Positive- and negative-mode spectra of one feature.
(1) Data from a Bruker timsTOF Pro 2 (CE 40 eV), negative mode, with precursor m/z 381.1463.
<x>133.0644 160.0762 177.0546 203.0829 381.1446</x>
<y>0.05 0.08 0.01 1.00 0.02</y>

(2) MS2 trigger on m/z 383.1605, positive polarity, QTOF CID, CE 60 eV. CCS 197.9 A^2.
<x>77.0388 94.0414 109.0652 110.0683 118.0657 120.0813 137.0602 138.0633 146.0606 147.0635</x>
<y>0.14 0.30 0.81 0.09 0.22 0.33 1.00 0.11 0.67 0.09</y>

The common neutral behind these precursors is 382.1536 from 381.1463 as [M-H]-, 382.1532 from 383.1605 as [M+H]+.
From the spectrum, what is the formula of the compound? C21H22N2O5. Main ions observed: from the [M+H]+ precursor, 146.0606 C9H8NO+; 137.0602 C8H9O2+; 120.0813 C8H10N+; 109.0652 C7H9O+; 94.0414 C6H6O+. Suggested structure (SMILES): COc1ccc(C(CC(=O)O)NC(=O)c2ccc3c(c2)CCN3C(C)=O)cc1.
